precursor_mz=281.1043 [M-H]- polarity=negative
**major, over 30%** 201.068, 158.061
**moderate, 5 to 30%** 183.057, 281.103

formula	C15H14N4O2
fragments	201.068 C11H9N2O2-, 183.057 C11H7N2O-, 158.061 C10H8NO-
groups	amide; benzene ring; pyridine; imidazole
smiles	Cc1c(C(=O)NCc2ncc[nH]2)c(O)nc2ccccc12
instrument	Bruker timsTOF Pro 2
collision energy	stepped 20/40/60 eV
ccs	163.3
